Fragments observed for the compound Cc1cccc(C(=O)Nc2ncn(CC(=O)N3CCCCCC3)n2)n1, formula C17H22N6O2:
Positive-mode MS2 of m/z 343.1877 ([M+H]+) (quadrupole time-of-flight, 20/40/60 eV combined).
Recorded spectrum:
high (30-100%) at m/z 92.0503 [C6H6N+]	343.1885 [C17H23N6O2+].
mid (5-30%) at m/z 65.0392 [C5H5+]	98.0972 [C6H12N+]	120.0454 [C7H6NO+]	325.1773 [C17H21N6O+].
Collision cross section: 188.9
